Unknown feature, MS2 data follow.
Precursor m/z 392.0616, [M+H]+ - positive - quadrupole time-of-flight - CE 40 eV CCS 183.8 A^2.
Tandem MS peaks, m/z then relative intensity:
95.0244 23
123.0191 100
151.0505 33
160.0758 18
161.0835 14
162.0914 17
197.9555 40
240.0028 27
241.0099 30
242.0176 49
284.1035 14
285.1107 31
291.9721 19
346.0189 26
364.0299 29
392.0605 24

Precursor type [M+H]+; M(neutral) = 392.0616 - 1.0073 = 391.0543 Da.
Elemental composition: C17H18BrN3O3, +3.0 ppm, RDBE 10.
Product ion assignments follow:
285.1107 C15H15N3O3+, loss of C2H4Br
242.0176 C10H13BrNO+, loss of C7H6N2O2
197.9555 C7H5BrNO+, loss of C10H14N2O2
151.0505 C7H7N2O2+, loss of C10H12BrNO
123.0191 C5H3N2O2+, loss of C12H16BrNO
Interpreted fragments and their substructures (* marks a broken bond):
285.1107 *c1ccc2c(c1)OC(C)(C)CN2C(=O)c1ccc(=O)n(*)n1
242.0176 *N1CC(C)(C)Oc2cc(Br)ccc21
151.0505 *C(=O)c1ccc(=O)n(CC)n1
123.0191 *C(=O)c1ccc(=O)n(*)n1
Annotated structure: 6-(7-bromo-2,2-dimethyl-3,4-dihydro-2H-1,4-benzoxazine-4-carbonyl)-2-ethyl-2,3-dihydropyridazin-3-one (C17H18BrN3O3), CCn1nc(C(=O)N2CC(C)(C)Oc3cc(Br)ccc32)ccc1=O
